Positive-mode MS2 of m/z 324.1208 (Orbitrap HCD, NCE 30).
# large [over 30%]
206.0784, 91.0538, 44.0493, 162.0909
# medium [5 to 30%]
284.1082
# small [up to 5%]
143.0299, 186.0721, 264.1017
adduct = [M+H]+
neutral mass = 323.1133
precursor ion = C17H17F3NO2+
diagnostic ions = 91.0538 = benzyl/tropylium
formula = C17H16F3NO2
smiles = O=C(Cc1ccccc1)NCCOc1cccc(C(F)(F)F)c1
